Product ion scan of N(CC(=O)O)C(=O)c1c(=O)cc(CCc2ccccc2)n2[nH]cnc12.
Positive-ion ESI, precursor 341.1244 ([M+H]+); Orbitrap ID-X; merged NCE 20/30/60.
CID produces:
- +++ [>30%]: 91.0542 [C7H7+] 284.1039
- ++ [5-30%]: 193.0486 222.1032 [C14H12N3+] 240.1137 [C14H14N3O+] 295.1197 [C16H15N4O2+] 341.1248 [C17H17N4O4+]
- + [<5%]: 76.0392 [C2H6NO2+] 110.0350 119.0480 [C6H5N3+] 238.0981 [C14H12N3O+] 266.0935 [C15H12N3O2+]
